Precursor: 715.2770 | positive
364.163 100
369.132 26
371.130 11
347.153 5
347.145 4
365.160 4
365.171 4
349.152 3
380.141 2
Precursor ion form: [2M+Na]+. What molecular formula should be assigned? C19H23ClN2O2. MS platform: Bruker timsTOF Pro 2. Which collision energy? 20 eV. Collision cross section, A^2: 259.3.
